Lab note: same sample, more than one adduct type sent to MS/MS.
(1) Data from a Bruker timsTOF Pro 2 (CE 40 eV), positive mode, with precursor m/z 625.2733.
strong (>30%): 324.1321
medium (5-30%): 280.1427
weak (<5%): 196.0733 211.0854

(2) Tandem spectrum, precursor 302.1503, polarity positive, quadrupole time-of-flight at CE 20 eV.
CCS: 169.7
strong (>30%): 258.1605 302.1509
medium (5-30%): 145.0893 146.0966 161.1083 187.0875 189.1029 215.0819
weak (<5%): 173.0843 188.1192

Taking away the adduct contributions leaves 301.1420 from 625.2733 as [2M+Na]+, 301.1430 from 302.1503 as [M+H]+.
FORMULA	C16H19N3O3
FRAGMENTS	from the [2M+Na]+ precursor, 324.1321 C16H19N3NaO3+; 280.1427 C15H19N3NaO+
SMILES	CCCc1nn(C2CCCN(c3ccccc3)C2=O)c(=O)o1
